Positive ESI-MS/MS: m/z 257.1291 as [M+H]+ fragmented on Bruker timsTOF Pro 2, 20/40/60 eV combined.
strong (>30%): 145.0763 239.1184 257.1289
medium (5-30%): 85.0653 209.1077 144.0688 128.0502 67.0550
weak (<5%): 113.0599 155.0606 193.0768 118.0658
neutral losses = H2O (water) to 239.1184
formula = C15H16N2O2
smiles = O=C(Nc1cccc2cccnc12)C1CCOCC1
